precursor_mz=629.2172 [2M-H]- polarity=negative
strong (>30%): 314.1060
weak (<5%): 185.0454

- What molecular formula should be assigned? C18H13N5O
- Product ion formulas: 314.1060 C18H12N5O-, 185.0454 C9H5N4O-
- Structure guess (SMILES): O=C(Nc1cccc(-c2nnc[nH]2)c1)c1cccc2cccnc12
- Which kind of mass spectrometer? Bruker timsTOF Pro 2
- Energy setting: 40 eV
- CCS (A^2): 232.7
